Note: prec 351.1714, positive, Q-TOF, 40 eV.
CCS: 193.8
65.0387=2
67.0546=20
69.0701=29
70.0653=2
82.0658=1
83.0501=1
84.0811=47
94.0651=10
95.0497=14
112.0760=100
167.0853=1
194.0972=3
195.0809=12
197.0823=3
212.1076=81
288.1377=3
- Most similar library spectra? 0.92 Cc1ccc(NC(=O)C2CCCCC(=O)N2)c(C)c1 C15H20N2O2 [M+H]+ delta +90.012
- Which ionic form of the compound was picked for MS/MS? [M+H]+
- What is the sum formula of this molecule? C21H22N2O3
- Structure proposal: O=C1CCCCC(C(=O)Nc2cccc(-c3ccc4c(c3)CCO4)c2)N1
